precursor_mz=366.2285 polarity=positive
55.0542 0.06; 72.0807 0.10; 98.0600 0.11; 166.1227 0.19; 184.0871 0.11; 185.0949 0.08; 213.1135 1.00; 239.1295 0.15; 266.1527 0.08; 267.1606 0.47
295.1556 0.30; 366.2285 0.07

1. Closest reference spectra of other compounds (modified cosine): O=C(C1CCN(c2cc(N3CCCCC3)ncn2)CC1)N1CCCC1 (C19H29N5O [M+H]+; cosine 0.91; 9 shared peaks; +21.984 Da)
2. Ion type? [M+H]+
3. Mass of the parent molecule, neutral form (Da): 365.2216
4. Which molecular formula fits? C21H27N5O
5. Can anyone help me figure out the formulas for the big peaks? 295.1556 C17H19N4O+; 267.1606 C16H19N4+; 213.1135 C12H13N4+
6. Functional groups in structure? amide, pyridine, piperidine, pyrrolidine, pyrimidine
7. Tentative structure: CCc1cc(N2CCC(C(=O)N3CCCC3)CC2)nc(-c2ccccn2)n1
8. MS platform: Orbitrap ID-X
9. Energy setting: 60% (normalized)
